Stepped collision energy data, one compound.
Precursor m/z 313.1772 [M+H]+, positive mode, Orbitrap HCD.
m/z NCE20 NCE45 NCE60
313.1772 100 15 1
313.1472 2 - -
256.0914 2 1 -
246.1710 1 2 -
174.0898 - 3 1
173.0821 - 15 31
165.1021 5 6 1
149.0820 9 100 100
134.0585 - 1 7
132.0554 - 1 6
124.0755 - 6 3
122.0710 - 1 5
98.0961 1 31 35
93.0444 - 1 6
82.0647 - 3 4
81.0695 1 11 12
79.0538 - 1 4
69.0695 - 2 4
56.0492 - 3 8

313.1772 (C16H21N6O+) dominates at low energy and 149.0820 (C7H9N4+) at high energy.
- List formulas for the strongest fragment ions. 173.0821 C9H9N4+, 149.0820 C7H9N4+, 98.0961 C6H12N+, 81.0695 C6H9+
- Empirical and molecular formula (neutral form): C16H20N6O
- What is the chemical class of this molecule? N-acylpiperidines
- What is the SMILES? CC1CCN(C(=O)CC#N)CC1N(C)c1ncnc2[nH]ccc12
- Identify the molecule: Tofacitinib
